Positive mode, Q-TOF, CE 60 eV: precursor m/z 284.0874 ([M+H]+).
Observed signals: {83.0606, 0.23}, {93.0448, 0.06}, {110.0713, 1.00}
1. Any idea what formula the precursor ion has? C12H15FN3O2S+
2. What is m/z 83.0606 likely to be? C4H7N2+
3. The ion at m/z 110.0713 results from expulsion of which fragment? C7H7FO2S
4. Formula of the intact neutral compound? C12H14FN3O2S
5. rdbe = 7
6. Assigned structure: Cc1cc(NS(=O)(=O)c2cc(F)ccc2C)n(C)n1
